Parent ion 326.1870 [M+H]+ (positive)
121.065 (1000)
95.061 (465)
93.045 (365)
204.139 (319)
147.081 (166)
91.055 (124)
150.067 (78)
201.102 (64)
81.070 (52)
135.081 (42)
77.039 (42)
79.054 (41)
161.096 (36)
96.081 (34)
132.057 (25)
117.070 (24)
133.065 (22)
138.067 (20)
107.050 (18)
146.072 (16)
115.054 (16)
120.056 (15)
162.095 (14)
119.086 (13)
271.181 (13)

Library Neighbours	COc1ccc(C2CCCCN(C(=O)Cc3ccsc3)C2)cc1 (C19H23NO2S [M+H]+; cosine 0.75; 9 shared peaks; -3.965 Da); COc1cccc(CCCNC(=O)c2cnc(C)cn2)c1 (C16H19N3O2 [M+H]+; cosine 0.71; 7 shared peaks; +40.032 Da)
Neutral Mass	325.1790
Candidate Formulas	C19H23N3O2 (+2.1 ppm), C9H21F2N9O2 (+3.4 ppm), C18H28ClNO2 (-3.5 ppm), C17H22F3N3 (+9.7 ppm); 27 CHNOPSFCl formulas within 10 ppm
Formula	C19H23N3O2
Fragments	204.139 C13H18NO+, 201.102 C12H13N2O+, 150.067 C7H8N3O+, 147.081 C10H11O+, 121.065 C8H9O+, 95.061 C5H7N2+, 93.045 C5H5N2+, 91.055 C7H7+
Diagnostic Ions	91.055 = benzyl/tropylium; 77.039 = phenyl
Smiles	COc1ccc(C2CCCCCN2C(=O)c2ccnc(C)n2)cc1
Instrument	Bruker timsTOF Pro 2
Collision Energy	40 eV
Ccs	172.7
